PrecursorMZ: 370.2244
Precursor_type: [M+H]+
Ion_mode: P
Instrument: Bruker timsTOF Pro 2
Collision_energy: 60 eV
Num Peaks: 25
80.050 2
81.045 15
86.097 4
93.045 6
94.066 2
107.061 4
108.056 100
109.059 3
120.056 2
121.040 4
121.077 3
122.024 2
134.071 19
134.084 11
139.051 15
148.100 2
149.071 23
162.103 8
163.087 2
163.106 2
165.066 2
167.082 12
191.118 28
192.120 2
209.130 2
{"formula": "C20H27N5O2", "smiles": "CCN(CCC)c1ccc(C(=O)OC2CCN(c3cccnn3)CC2)cn1"}
